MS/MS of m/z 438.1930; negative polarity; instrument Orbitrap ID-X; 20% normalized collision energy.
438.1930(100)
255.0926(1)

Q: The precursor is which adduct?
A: [M-H]-
Q: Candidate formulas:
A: C21H26ClN9 (+0.7 ppm), C13H32F2N5O7P (-1.1 ppm), C21H33F4NS2 (+2.8 ppm), C23H26FN5O3 (-3.9 ppm); 61 CHNOPSFCl formulas within 5 ppm
Q: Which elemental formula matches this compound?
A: C23H26FN5O3
Q: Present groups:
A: amide; lactam; urea; benzene ring; pyrrolidine; aryl fluoride
Q: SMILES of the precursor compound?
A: Cc1[nH]c(C=C2C(=O)Nc3ccc(F)cc32)c(C)c1C(=O)NC1CCN(C(=O)N(C)C)C1
Q: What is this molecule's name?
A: Vorolanib
